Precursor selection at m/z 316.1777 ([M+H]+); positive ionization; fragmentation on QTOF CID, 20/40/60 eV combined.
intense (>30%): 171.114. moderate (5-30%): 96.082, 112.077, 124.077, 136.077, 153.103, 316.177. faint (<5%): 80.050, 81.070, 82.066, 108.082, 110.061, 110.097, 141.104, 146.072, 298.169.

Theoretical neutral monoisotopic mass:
315.1695
What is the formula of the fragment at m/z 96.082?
C6H10N+
Which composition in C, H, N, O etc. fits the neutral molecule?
C16H21N5O2
What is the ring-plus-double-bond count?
9
Q: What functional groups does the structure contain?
amide; alcohol; tertiary amine; benzene ring; piperidine
Propose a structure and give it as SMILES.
NC(=O)CC1(O)CCCN(Cc2nncn2-c2ccccc2)C1
